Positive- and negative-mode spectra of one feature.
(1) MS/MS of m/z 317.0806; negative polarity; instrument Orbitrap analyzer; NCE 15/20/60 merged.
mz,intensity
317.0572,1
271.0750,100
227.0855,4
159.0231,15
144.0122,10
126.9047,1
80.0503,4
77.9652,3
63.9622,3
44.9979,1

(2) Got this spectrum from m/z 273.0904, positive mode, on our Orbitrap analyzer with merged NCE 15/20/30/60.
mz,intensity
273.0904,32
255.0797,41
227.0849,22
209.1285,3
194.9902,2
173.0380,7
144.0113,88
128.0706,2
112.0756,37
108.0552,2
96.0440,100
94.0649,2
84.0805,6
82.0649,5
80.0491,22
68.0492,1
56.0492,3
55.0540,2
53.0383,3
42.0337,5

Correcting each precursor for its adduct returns 272.0824 from 317.0806 as [M+HCOO]-, 272.0831 from 273.0904 as [M+H]+.
Which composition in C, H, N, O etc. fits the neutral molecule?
C11H16N2O4S
Which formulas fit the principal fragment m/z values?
from the [M+H]+ precursor, 255.0797 C11H15N2O3S+; 227.0849 C10H15N2O2S+; 144.0113 C5H6NO2S+; 112.0756 C6H10NO+; 96.0440 C5H6NO+
Putative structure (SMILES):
Cn1ccc(S(=O)(=O)N2CCC(C(=O)O)CC2)c1
